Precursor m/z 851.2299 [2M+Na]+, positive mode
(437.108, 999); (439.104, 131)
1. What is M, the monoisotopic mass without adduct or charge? 414.1184
2. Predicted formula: C20H22N4O2S2
3. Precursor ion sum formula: C40H44N8NaO4S4+
4. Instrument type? Bruker timsTOF Pro 2
5. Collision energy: stepped 20/40/60 eV
6. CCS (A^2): 270.2
